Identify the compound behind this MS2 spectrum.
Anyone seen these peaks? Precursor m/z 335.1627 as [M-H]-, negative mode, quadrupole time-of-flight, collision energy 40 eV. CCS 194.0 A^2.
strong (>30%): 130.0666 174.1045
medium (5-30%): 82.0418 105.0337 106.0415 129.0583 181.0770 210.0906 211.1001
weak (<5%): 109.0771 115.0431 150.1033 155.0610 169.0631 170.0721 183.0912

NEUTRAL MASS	336.1699
PRECURSOR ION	C18H19N6O-
FRAGMENTS	170.0721 C10H8N3-, 109.0771 C6H9N2-, 106.0415 C5H4N3-, 82.0418 C3H4N3-
FORMULA	C18H20N6O
RDBE	12
GROUPS	amide, benzene ring, pyrazole
SMILES	n1nc(C(=O)Nc2ccnn2C2CCCC2)cn1-c1cccc(C)c1
NAME	N-(1-cyclopentyl-1H-pyrazol-5-yl)-1-(3-methylphenyl)-1H-1,2,3-triazole-4-carboxamide
